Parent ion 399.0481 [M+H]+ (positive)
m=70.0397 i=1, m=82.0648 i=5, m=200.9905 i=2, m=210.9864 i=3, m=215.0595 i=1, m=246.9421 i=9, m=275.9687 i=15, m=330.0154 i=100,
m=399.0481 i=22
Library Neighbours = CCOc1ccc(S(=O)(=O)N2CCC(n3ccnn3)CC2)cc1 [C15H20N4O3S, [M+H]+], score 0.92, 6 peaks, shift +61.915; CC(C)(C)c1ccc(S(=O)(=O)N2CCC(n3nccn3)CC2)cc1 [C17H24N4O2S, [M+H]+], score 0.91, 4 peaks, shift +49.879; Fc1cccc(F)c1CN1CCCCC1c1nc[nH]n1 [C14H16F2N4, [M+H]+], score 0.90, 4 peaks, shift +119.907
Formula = C15H19BrN4O2S
Fragments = 330.0154 C13H17BrNO2S+; 275.9687 C9H11BrNO2S+; 246.9421 C8H8BrO2S+; 82.0648 C5H8N+
Groups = sulfonamide; benzene ring; piperidine; aryl bromide
Smiles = Cc1cc(Br)cc(C)c1S(=O)(=O)N1CCCC(n2cncn2)C1
Name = 1-(4-bromo-2,6-dimethylbenzenesulfonyl)-3-(1H-1,2,4-triazol-1-yl)piperidine
Instrument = Orbitrap ID-X
Collision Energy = 20% (normalized)
